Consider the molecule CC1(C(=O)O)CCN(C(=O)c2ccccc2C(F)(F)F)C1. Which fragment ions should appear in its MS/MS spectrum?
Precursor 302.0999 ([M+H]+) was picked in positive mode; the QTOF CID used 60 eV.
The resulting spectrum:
large: 145.0269 [C7H4F3+]
medium: 95.0299, 102.0344 [C7H4N+], 130.0297, 173.0218 [C8H4F3O+]
small: 75.0231 [C6H3+], 125.0205, 127.0361
